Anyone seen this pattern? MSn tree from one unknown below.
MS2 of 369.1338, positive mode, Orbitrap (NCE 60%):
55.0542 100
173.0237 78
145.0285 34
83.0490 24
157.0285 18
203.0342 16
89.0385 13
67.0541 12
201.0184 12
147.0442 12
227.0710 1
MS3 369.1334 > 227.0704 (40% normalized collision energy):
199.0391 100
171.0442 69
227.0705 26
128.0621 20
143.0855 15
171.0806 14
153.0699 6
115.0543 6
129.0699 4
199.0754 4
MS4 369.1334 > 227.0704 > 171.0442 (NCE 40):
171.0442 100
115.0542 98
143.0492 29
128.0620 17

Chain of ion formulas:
C21H21O6+ -(C7H10O3)-> C14H11O3+ -(C3H4O)-> C11H7O2+
Question: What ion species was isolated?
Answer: [M+H-H2O]+
Question: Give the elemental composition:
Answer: C21H22O7
Question: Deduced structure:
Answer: CC=C(C)C(=O)OC(C)(C)C(O)COc1c2occc2cc2ccc(=O)oc12
Question: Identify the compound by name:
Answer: [3-hydroxy-2-methyl-4-(7-oxofuro[3,2-g]chromen-9-yl)oxybutan-2-yl] (Z)-2-methylbut-2-enoate
